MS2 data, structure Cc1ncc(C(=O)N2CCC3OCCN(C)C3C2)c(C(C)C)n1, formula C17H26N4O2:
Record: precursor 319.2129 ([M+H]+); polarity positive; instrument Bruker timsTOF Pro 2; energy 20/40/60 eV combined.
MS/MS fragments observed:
77.0394 ... 2;
94.0658 ... 5;
118.0661 ... 6;
133.0776 ... 2;
135.0928 ... 11;
140.1080 ... 2;
145.0773 ... 17;
157.1346 ... 5;
163.0880 ... 91;
165.1036 ... 5;
244.1453 ... 4;
319.2134 ... 100
CCS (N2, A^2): 184.7
